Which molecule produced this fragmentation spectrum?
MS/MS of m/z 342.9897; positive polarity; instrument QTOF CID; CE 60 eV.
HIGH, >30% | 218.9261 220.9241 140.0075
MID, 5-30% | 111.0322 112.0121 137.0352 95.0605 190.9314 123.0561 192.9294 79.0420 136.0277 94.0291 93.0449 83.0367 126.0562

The [M+H]+ assignment implies a neutral mass of 342.9897 - 1.0073 = 341.9824 Da.
Allowing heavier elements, C13H9BrF2N2O2 fits at +2.6 ppm (RDBE 9).
Taking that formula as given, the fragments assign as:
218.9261 C7H2BrF2O+, loss of C6H8N2O
140.0075 C7H2F2O+, loss of C6H8BrN2O
137.0352 C6H5N2O2+, loss of C7H5BrF2
112.0121 C6H2F2+, loss of C7H8BrN2O2
95.0605 C5H7N2+, loss of C8H3BrF2O2
Pretty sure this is c1(NC(=O)c2c(F)cc(Br)cc2F)cnccc1OC - formula checks out as C13H9BrF2N2O2.
